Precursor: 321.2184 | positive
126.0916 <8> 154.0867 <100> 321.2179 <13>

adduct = [M+H]+
neutral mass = 320.2100
candidate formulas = C17H33ClO3 (-2.2 ppm), C18H28N2O3 (+3.5 ppm), C16H30F2N2S (+4.2 ppm); 16 CHNOPSFCl formulas within 10 ppm
formula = C18H28N2O3
precursor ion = C18H29N2O3+
fragments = 154.0867 C8H12NO2+, 126.0916 C7H12NO+
smiles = O=C1CCCCCN1CC(=O)N1CC2(CCOCC2)C1C1CC1
instrument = Bruker timsTOF Pro 2
collision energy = 20 eV
ccs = 177.0
